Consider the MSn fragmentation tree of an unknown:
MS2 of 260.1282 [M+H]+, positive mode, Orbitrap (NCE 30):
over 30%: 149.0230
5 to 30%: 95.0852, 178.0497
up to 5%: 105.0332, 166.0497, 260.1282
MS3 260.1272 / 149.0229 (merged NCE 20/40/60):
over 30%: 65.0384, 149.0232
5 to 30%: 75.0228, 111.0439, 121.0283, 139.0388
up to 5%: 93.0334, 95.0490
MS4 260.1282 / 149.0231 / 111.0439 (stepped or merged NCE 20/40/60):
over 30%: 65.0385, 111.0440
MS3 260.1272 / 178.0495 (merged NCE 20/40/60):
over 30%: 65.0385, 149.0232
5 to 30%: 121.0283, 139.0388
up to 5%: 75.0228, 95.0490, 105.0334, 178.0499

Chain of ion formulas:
C15H18NO3+, minus C7H13N gives C8H5O3+
C15H18NO3+, minus C6H10 gives C9H8NO3+
FORMULA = C15H17NO3
SMILES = CC1(C)C2CN(C(=O)c3ccc(C(=O)O)cc3)CC21
